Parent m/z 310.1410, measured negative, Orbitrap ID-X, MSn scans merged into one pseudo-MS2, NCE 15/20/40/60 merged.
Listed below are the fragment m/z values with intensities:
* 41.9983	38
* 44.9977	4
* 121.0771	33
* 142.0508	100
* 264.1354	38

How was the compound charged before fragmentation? [M+HCOO]-
Monoisotopic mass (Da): 265.1426
Formula: C13H19N3O3
Key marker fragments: 41.9983 = cyanate
List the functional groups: alcohol; urea; pyridine
Report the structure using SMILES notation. Cc1ccc(NC(=O)NC2(CO)CCOC2)c(C)n1
